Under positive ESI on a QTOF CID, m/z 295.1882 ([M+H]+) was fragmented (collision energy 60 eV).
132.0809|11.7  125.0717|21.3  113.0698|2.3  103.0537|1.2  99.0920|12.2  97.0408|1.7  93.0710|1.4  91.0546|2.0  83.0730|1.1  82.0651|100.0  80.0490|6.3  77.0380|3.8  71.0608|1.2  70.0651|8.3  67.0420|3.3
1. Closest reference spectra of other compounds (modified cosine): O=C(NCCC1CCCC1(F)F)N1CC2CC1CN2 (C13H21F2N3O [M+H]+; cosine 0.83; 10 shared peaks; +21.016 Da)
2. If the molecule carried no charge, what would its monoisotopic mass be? 294.1804
3. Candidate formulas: C15H25F3O2 (+0.9 ppm), C13H22N6O2 (+1.7 ppm), C18H27FS (-2.8 ppm), C8H23ClN10 (+4.6 ppm), C10H26N6O2S (-9.8 ppm); 16 CHNOPSFCl formulas within 10 ppm
4. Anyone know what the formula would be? C13H22N6O2
5. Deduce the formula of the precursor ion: C13H23N6O2+
6. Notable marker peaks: 70.0651 = pyrrolinium (proline/pyrrolidine immonium)
7. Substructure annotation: amide, tertiary amine, urea, pyrrolidine, pyrazole
8. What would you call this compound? N-(1,3-dimethyl-1H-pyrazol-5-yl)-2-{3-[(methylcarbamoyl)amino]pyrrolidin-1-yl}acetamide
9. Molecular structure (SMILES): CNC(=O)NC1CCN(CC(=O)Nc2cc(C)nn2C)C1
